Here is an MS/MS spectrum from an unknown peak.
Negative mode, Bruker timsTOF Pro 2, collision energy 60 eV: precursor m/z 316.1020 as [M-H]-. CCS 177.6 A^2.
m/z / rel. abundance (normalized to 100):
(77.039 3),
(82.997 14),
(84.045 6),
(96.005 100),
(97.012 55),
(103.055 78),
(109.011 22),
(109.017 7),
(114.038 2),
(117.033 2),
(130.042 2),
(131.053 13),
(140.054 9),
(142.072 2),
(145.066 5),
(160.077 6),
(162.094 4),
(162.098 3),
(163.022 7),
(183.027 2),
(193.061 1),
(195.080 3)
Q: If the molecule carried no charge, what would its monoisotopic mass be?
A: 317.1086
Q: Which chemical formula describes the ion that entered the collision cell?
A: C17H18NO3S-
Q: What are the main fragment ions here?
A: 109.011 C6H5S-, 103.055 C8H7-, 97.012 C5H5S-, 96.005 C5H4S-, 82.997 C4H3S-
Q: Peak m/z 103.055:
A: C8H7-
Q: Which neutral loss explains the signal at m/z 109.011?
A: C11H13NO3
Q: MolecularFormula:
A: C17H19NO3S
Q: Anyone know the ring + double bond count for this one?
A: 9
Q: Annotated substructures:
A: carboxylic acid, amide, benzene ring, thiophene
Q: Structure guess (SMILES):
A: CN(CCc1cccs1)C(=O)CCc1ccc(C(=O)O)cc1
Q: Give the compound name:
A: 4-(2-{methyl[2-(thiophen-2-yl)ethyl]carbamoyl}ethyl)benzoic acid
